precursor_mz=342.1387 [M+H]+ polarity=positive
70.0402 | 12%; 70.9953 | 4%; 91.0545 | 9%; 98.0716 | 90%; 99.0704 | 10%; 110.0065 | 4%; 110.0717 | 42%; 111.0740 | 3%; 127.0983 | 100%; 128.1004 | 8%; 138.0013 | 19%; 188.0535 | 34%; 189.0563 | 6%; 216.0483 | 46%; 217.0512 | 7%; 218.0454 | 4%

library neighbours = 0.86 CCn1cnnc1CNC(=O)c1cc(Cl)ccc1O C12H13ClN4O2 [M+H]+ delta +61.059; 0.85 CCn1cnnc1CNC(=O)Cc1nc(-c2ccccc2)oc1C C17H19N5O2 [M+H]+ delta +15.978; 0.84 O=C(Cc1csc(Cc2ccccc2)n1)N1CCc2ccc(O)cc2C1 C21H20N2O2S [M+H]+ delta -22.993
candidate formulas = C12H22F2N3O4P (-0.5 ppm), C17H19N5OS (+1.1 ppm), C11H24ClN5O3S (+7.6 ppm); 54 CHNOPSFCl formulas within 10 ppm
formula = C17H19N5OS
fragments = 216.0483 C12H10NOS+, 127.0983 C5H11N4+, 98.0716 C4H8N3+
diagnostic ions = 91.0545 = benzyl/tropylium
smiles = CCn1cnnc1CNC(=O)Cc1csc(Cc2ccccc2)n1
name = 2-(2-benzyl-1,3-thiazol-4-yl)-N-[(4-ethyl-4H-1,2,4-triazol-3-yl)methyl]acetamide
instrument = Bruker timsTOF Pro 2
collision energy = 40 eV
ccs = 176.6
